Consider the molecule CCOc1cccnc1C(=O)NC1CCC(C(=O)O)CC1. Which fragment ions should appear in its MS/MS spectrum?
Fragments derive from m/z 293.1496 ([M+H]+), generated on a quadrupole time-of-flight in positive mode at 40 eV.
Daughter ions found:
122.0609 999 C7H8NO+
150.0555 252 C8H8NO2+
104.0502 130 C7H6N+
78.0342 124 C5H4N+
94.0657 87 C6H8N+
121.0406 58 C6H5N2O+
132.0453 56 C8H6NO+
81.0704 55 C6H9+
77.0390 26 C6H5+
94.0294 23 C5H4NO+
